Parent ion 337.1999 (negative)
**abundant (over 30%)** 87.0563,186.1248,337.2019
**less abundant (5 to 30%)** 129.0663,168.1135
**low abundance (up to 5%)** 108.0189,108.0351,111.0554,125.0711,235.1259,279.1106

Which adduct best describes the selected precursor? [M-H]-. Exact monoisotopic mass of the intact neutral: 338.2066. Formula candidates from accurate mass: C15H26N6O3 (+1.6 ppm), C14H31ClN4O3 (-3.8 ppm), C10H27ClN10O (+4.1 ppm), C15H29ClF2N4 (+6.8 ppm), C13H25F3N6O (+8.8 ppm); 26 CHNOPSFCl formulas within 10 ppm. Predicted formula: C15H26N6O3. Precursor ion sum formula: C15H25N6O3-. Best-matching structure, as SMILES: CC(C)n1ccc(NC(=O)N2CCOC(CN(C)CC(N)=O)C2)n1. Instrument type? Bruker timsTOF Pro 2. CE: stepped 20/40/60 eV. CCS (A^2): 197.2.
